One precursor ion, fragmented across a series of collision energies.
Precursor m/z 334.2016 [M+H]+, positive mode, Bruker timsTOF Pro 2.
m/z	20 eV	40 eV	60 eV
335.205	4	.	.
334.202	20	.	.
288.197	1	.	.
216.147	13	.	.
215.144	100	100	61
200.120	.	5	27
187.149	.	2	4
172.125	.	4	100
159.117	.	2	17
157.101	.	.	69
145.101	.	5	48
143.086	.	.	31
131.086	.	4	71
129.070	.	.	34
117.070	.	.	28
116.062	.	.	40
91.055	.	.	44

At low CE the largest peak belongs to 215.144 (C15H19O+); by high CE, 172.125 (C13H16+) is largest.
formula: C19H27NO4
smiles: CC(O)(CNC(=O)c1ccc2c(c1)C(C)(C)CCC2(C)C)C(=O)O
